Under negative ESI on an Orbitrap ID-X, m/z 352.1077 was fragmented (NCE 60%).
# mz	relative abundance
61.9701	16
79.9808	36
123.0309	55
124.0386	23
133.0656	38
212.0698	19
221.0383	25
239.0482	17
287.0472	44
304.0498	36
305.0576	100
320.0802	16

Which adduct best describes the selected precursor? [M-H]-
Neutral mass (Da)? 353.1158
What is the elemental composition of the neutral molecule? C14H19N5O4S
Precursor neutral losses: CH4O (methanol) to 320.0802
Index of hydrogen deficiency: 8
Proper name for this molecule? Gefapixant
Structure, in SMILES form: O(C)c1cc(C(C)C)c(Oc2cnc(N)nc2N)cc1S(N)(=O)=O
